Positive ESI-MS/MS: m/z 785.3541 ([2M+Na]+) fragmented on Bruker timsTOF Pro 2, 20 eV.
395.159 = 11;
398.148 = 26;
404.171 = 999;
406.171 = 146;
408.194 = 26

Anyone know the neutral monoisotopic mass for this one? 381.1819. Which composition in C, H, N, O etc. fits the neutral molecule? C19H28ClN3O3.
